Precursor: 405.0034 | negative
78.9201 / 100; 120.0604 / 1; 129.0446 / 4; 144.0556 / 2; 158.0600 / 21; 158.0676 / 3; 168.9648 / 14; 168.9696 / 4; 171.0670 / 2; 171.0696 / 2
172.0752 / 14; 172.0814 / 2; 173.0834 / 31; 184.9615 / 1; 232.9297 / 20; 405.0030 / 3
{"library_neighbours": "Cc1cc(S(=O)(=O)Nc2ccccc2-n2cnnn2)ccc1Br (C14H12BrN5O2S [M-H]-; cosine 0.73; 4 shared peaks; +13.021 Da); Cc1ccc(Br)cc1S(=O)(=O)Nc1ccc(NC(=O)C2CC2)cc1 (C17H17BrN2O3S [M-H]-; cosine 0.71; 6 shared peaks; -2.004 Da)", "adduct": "[M-H]-", "formula": "C16H15BrN4O2S", "precursor_ion": "C16H14BrN4O2S-", "fragments": "232.9297 C7H6BrO2S-; 173.0834 C9H9N4-; 168.9648 C7H6Br-; 78.9201 Br-", "rdbe": "11", "smiles": "Cc1cc(S(=O)(=O)Nc2cc(-c3ccncc3)nn2C)ccc1Br", "instrument": "Bruker timsTOF Pro 2", "collision_energy": "60 eV", "ccs": "187.2"}
